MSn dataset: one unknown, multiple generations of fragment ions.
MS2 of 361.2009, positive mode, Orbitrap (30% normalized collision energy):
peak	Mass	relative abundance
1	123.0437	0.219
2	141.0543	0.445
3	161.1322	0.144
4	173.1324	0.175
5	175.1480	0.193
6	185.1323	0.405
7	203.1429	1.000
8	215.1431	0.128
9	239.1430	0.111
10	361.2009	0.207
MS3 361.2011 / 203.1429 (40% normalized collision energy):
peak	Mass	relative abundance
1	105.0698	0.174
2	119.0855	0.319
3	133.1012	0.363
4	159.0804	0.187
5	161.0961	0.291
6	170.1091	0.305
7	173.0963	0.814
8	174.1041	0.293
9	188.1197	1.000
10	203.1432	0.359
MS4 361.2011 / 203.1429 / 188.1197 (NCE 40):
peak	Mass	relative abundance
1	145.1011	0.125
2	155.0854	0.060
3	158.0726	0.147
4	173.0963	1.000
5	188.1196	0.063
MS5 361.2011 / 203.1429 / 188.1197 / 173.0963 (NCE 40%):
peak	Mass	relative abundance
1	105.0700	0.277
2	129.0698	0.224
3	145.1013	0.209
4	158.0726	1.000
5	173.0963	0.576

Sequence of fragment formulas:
C21H29O5+, minus C7H10O4 gives C14H19O+, minus CH3 gives C13H16O+, minus CH3 gives C12H13O+
Q: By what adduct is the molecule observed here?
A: [M+H]+
Q: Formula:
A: C21H28O5
Q: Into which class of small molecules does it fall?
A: Organoheterocyclic compounds > Naphthopyrans
Q: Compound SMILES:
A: CC1CC(=O)C2=C(O1)OC1(C)CCC3C(C)(C)C4OC4C(=O)C3(C)C1C2
